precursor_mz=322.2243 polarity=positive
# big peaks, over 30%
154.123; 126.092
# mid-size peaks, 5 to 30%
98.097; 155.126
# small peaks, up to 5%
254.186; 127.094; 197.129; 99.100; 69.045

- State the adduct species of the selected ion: [M+H]+
- Candidate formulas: C16H27N5O2 (+1.7 ppm), C14H32N3O3P (-3.4 ppm), C14H26F3N5 (+9.3 ppm), C11H25F2N9 (-9.6 ppm); 10 CHNOPSFCl formulas within 10 ppm
- Which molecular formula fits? C16H27N5O2
- Any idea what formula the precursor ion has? C16H28N5O2+
- What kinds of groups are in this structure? lactam; urea; imidazole
- Please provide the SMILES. CC(Cn1ccnc1)NC(=O)NCCCN1CCCCCC1=O
- MS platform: Bruker timsTOF Pro 2
- Collision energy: 40 eV
- Collision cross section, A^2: 174.5
